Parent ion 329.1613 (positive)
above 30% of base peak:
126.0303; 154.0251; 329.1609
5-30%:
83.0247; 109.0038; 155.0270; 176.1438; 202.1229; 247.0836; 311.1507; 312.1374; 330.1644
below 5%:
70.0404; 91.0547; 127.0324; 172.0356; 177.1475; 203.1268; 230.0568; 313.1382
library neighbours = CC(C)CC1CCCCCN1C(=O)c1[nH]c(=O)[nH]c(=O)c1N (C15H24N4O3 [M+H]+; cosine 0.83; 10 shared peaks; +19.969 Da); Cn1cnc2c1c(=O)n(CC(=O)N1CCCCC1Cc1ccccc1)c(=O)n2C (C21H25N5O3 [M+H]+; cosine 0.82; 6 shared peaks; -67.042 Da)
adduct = [M+H]+
neutral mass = 328.1535
candidate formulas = C14H29FO3S2 (-0.6 ppm), C17H20N4O3 (+1.5 ppm), C16H24O7 (+5.5 ppm), C17H20F4N2 (-6.8 ppm); 44 CHNOPSFCl formulas within 10 ppm
formula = C17H20N4O3
groups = amide, benzene ring, pyrimidine
smiles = Nc1c(C(=O)Nc2cccc(C3CCCCC3)c2)[nH]c(=O)[nH]c1=O
instrument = Bruker timsTOF Pro 2
collision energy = stepped 20/40/60 eV
ccs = 188.3
